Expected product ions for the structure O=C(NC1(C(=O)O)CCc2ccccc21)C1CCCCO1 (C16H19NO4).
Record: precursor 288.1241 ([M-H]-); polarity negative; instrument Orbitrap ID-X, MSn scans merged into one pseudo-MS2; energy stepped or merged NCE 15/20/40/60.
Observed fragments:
Big peaks: 128.0718 [C6H10NO2-], 242.1186 [C15H16NO2-], 244.1340 [C15H18NO2-]. Mid-size peaks: 41.9984 [CNO-], 83.0501 [C5H7O-], 115.0554 [C9H7-], 130.0663 [C9H8N-], 226.1237 [C15H16NO-].
